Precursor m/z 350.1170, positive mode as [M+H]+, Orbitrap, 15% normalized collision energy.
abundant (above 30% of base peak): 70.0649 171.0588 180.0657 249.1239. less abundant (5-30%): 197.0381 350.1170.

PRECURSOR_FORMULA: C16H20N3O4S+
Interpret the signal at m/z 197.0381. C8H9N2O2S+
What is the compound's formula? C16H19N3O4S
Equivalents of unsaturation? 9
Substructures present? methoxy; urea; benzene ring; pyrrolidine; thiazole
Which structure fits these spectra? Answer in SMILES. c1(OC2CCN(C(=O)Nc3cc(OC)cc(OC)c3)C2)nccs1
